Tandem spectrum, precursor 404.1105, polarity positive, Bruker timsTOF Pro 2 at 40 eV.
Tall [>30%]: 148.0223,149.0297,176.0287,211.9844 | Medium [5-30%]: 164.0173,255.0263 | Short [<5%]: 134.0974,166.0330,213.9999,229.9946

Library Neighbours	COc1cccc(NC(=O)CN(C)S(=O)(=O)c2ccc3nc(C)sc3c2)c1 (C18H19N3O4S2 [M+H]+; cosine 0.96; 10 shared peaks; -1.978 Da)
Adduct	[M+H]+
Neutral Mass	403.1024
Formula	C19H21N3O3S2
Precursor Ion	C19H22N3O3S2+
Smiles	Cc1ccc(C)c(NC(=O)CN(C)S(=O)(=O)c2ccc3nc(C)sc3c2)c1
